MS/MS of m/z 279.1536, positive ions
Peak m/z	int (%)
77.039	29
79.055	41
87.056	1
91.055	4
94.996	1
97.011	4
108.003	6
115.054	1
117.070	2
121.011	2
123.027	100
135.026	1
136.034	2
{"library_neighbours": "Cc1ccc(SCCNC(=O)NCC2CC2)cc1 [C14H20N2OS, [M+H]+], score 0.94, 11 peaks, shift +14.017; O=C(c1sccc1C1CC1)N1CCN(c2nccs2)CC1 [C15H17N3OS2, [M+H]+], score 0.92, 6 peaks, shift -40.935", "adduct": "[M+H]+", "formula": "C15H22N2OS", "fragments": "123.027 C7H7S+; 108.003 C6H4S+; 91.055 C7H7+; 79.055 C6H7+; 77.039 C6H5+", "diagnostic_ions": "77.039 = phenyl", "smiles": "Cc1ccc(SCCNC(=O)NC(C)C2CC2)cc1", "instrument": "Bruker timsTOF Pro 2", "collision_energy": "60 eV"}
